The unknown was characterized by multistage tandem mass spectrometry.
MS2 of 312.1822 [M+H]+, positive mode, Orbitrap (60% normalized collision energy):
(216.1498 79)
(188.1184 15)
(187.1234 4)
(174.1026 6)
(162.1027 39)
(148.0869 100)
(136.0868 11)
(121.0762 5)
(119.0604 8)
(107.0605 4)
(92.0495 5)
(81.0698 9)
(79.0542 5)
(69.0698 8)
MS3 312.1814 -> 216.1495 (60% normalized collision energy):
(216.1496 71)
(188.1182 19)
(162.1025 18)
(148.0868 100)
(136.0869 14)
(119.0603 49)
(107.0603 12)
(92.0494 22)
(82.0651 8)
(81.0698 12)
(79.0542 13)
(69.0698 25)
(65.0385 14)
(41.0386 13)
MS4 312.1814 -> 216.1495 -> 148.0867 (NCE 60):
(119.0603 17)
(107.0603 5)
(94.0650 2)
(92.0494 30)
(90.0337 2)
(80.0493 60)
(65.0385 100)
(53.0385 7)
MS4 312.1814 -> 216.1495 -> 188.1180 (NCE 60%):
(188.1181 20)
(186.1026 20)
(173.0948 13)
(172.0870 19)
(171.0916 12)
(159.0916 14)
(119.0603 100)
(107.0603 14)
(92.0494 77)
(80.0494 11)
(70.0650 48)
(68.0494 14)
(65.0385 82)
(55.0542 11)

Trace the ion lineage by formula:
C17H22N5O+ -(C4H4N2O)-> C13H18N3+ -(C5H8)-> C8H10N3+
C17H22N5O+ -(C4H4N2O)-> C13H18N3+ -(C2H4)-> C11H14N3+
FORMULA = C17H21N5O
SMILES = O=c1ccncn1CC1CCN(c2ncnc3c2CCC3)CC1
